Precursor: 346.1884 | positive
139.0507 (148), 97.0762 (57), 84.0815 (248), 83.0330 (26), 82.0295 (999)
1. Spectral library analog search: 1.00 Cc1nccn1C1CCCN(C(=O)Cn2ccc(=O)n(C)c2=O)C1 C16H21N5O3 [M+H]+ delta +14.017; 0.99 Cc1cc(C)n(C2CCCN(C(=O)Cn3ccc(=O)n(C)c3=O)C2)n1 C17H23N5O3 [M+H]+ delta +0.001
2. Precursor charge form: [M+H]+
3. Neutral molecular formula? C17H23N5O3
4. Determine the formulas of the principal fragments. 139.0507 C6H7N2O2+; 97.0762 C5H9N2+; 84.0815 C5H10N+; 82.0295 C4H4NO+
5. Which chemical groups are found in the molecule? amide; piperidine; imidazole; pyrimidine
6. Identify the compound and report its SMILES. CCc1nccn1C1CCCN(C(=O)Cn2ccc(=O)n(C)c2=O)C1
7. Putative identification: 1-{2-[3-(2-ethyl-1H-imidazol-1-yl)piperidin-1-yl]-2-oxoethyl}-3-methyl-1,2,3,4-tetrahydropyrimidine-2,4-dione
8. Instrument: Bruker timsTOF Pro 2
9. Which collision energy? 60 eV
10. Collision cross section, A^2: 179.1
